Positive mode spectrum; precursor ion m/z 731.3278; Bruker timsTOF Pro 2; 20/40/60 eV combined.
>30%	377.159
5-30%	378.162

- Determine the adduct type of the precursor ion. [2M+Na]+
- Which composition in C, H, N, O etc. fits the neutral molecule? C19H22N4O3
